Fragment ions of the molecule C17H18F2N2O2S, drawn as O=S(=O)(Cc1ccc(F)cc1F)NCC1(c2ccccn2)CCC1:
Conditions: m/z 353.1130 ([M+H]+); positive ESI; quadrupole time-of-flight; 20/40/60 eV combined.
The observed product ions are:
major	127.0364; 353.1139
moderate	134.0974; 146.0974; 289.1519
minor	101.0203; 106.0658; 107.0302; 117.0583; 118.0656; 269.1457
